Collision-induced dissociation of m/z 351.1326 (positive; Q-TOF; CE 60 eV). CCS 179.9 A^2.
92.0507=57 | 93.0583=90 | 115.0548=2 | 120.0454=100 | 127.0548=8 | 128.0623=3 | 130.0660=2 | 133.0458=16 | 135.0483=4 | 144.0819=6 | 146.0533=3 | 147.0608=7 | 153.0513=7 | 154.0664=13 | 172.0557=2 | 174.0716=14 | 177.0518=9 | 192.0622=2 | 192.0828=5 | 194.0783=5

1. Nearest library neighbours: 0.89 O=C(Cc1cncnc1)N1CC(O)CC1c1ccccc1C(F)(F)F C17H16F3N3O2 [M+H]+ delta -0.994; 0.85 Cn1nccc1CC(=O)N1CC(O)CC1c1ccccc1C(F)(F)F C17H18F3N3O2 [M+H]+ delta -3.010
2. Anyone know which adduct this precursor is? [M+H]+
3. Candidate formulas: C18H17F3N2O2 (+3.2 ppm), C16H22N4OS2 (+5.2 ppm), C11H22F4N4S2 (+8.9 ppm), C11H25Cl2FN4O3 (-9.9 ppm); 88 CHNOPSFCl formulas within 10 ppm
4. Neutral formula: C18H17F3N2O2
5. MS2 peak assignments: 153.0513 C9H7F2+
6. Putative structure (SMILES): O=C(Cc1cccnc1)N1CC(O)CC1c1ccccc1C(F)(F)F
